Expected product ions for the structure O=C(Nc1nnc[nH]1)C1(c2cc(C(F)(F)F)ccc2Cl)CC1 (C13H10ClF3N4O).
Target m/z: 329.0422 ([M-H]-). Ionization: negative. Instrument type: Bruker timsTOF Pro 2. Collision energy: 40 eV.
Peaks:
{[109.011, 4%] [150.035, 3%] [210.053, 28%](C11H7F3N-) [225.043, 5%] [238.049, 100%] [293.066, 27%](C13H8F3N4O-) [294.073, 3%](C13H9F3N4O-)}
CCS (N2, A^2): 169.2
